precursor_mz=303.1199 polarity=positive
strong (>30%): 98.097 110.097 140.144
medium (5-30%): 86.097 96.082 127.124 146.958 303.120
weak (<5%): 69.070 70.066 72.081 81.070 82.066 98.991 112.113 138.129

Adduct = [M+H]+
Neutral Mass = 302.1123
Formula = C13H22N2O2S2
Fragments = 146.958 C4H3O2S2+; 140.144 C9H18N+; 138.129 C9H16N+; 127.124 C7H15N2+; 110.097 C7H12N+; 98.097 C6H12N+; 96.082 C6H10N+; 86.097 C5H12N+
Groups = tertiary amine; sulfonamide; piperidine; thiophene
Smiles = CCCN1CCC(CNS(=O)(=O)c2cccs2)CC1
Name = N-[(1-propylpiperidin-4-yl)methyl]thiophene-2-sulfonamide
Instrument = Bruker timsTOF Pro 2
Collision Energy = 40 eV
Ccs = 164.6
